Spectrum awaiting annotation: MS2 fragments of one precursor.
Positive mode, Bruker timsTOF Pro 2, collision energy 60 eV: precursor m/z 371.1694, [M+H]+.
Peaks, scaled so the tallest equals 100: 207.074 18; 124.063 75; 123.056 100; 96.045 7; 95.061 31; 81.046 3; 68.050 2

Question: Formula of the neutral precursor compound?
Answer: C17H21F3N4O2
Question: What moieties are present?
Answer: tertiary amine, pyridine, pyrrolidine, pyrazole, trifluoromethyl
Question: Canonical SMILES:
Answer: c1ccncc1OC1CCN(Cc2c(C)nn(C)c2OCC(F)(F)F)C1
